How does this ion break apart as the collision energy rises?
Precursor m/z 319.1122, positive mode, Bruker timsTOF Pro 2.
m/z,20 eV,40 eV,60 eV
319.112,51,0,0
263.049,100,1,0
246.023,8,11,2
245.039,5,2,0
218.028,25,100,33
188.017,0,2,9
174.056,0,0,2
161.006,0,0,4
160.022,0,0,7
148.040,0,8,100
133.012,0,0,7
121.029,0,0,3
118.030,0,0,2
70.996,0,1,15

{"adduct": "[M+H]+", "fragments": "263.049 C12H11N2O3S+, 246.023 C12H8NO3S+, 218.028 C11H8NO2S+", "formula": "C16H18N2O3S", "smiles": "CC(C)(C)NC(=O)Cc1csc(-c2ccc3c(c2)OCO3)n1"}
